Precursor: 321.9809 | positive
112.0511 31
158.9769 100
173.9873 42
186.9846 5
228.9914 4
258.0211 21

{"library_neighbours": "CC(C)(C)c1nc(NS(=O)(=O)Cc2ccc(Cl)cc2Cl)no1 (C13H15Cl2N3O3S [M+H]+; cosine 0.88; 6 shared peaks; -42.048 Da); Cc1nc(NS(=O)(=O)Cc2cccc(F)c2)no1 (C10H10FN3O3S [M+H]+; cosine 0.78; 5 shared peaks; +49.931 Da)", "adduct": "[M+H]+", "neutral_mass": "320.9742", "formula": "C10H9Cl2N3O3S", "fragments": "158.9769 C7H5Cl2+", "smiles": "Cc1nc(NS(=O)(=O)Cc2ccc(Cl)cc2Cl)no1", "instrument": "Bruker timsTOF Pro 2", "collision_energy": "20 eV", "ccs": "159.2"}
